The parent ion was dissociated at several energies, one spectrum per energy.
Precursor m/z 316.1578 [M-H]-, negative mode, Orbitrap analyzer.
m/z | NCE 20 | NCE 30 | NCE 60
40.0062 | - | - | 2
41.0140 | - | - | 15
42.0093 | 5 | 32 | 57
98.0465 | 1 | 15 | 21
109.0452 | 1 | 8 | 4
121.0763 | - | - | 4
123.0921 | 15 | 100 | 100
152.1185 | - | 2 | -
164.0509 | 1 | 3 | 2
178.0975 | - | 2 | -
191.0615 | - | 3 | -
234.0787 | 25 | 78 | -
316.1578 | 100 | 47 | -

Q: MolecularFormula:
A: C16H20FN5O
Q: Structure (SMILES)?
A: O=C(Cc1ccc(F)cc1)NCc1nnnn1C1CCCCC1
